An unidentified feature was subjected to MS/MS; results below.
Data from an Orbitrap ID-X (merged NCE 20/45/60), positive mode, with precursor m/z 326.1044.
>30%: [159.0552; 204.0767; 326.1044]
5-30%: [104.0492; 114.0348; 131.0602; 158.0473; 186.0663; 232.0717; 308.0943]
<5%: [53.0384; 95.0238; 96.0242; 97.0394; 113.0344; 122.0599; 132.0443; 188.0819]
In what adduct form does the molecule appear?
[M+H]+
Write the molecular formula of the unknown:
C16H12FN5O2
Which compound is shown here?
Auglurant
SMILES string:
Cc1cc(Oc2cncnc2)cc(C(=O)Nc2ccc(F)cn2)n1
